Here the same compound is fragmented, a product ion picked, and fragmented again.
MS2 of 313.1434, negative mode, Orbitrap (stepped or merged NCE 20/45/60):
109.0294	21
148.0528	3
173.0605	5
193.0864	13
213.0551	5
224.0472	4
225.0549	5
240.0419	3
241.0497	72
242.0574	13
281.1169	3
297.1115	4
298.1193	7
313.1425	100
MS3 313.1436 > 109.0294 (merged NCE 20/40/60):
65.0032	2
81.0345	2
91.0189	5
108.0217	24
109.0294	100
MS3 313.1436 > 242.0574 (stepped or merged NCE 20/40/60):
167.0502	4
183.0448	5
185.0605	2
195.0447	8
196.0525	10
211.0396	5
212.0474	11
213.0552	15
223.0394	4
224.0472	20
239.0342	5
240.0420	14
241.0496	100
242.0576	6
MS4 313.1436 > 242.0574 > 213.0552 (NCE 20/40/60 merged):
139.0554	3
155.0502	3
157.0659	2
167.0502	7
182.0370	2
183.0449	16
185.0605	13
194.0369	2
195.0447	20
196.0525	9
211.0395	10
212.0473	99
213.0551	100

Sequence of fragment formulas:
C19H21O4- -(C13H16O2)-> C6H5O2-
C19H21O4- -(C5H11)-> C14H10O4- -(CHO)-> C13H9O3-
Adduct	[M-H]-
Formula	C19H22O4
Np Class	Shikimates and Phenylpropanoids / Lignans / Arylnaphthalene and aryltetralin lignans
Name	(+)-(7'S,8S,8'S)-3',4,4'-trihydroxy-5-methoxy-2,7'-cyclolignan
Smiles	COc1cc2c(cc1O)C(c1ccc(O)c(O)c1)C(C)C(C)C2
Reported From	Machilus robusta
